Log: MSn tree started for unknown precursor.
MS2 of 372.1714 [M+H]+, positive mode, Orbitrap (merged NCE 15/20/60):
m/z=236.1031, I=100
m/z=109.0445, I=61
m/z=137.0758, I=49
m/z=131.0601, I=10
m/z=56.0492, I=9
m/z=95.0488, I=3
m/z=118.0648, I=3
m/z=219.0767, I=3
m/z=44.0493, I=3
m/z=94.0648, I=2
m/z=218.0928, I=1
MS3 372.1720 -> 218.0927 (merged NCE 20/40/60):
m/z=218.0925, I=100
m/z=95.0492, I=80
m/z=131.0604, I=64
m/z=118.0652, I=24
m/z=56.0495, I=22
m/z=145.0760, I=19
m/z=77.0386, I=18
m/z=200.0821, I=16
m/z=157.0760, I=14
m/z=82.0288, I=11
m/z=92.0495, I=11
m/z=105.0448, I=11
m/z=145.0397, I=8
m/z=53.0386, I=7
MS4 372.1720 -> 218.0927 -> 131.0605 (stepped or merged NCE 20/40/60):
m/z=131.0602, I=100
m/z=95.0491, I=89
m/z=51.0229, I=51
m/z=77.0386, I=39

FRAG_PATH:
C20H23FN3O3+ -(C9H11FO)-> C11H12N3O2+ -(C3H5NO2)-> C8H7N2+
What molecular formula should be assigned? C20H22FN3O3
Propose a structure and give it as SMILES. C(NC(C)(C)c1cccc(F)c1)C(O)Cn1c(-c2ccccc2)noc1=O
